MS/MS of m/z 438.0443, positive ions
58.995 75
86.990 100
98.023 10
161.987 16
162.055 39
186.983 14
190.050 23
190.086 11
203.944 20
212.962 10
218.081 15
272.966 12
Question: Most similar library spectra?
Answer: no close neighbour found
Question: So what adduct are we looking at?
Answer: [M+H]+
Question: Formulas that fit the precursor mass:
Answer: C19H17Cl2N3O3S (+0.6 ppm), C13H12F5NO10 (-2.5 ppm), C17H7N7O8 (+3.2 ppm); 158 CHNOPSFCl formulas within 5 ppm
Question: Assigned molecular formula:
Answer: C19H17Cl2N3O3S
Question: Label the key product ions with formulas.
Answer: 203.944 C7H4Cl2NS+, 190.050 C10H8NO3+, 162.055 C9H8NO2+, 86.990 C3H3OS+, 58.995 C2H3S+
Question: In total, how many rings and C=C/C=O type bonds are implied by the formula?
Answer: 12
Question: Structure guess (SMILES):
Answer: CCOc1ccc(NC(=O)C2CC(=O)N=C(Nc3ccc(Cl)c(Cl)c3)S2)cc1
Question: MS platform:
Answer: Orbitrap ID-X
Question: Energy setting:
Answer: 60% (normalized)
